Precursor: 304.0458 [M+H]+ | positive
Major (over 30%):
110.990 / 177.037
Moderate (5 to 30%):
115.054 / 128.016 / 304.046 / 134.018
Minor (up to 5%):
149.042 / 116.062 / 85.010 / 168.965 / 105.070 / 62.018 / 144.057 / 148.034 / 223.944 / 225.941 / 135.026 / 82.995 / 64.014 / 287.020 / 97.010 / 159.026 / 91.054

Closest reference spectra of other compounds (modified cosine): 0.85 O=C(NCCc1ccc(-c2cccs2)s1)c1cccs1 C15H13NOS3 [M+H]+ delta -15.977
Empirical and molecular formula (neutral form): C15H13NO2S2
Determine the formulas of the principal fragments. 177.037 C10H9OS+; 149.042 C9H9S+; 134.018 C8H6S+; 128.016 C5H6NOS+; 110.990 C5H3OS+
What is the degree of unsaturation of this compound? 10
Please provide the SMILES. O=C(NCCc1ccc(-c2ccoc2)s1)c1ccsc1
MS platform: Orbitrap ID-X
Energy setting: NCE 20/30/60 merged
